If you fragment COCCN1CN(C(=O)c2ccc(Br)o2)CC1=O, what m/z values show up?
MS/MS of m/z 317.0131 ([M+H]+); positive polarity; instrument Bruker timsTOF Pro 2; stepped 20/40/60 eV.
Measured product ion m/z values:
66.0102:3 88.0756:30 116.9339:21 127.0873:24 144.9278:2 172.9239:100 201.9519:5 216.9500:2 284.9883:11 317.0121:4
CCS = 162.2
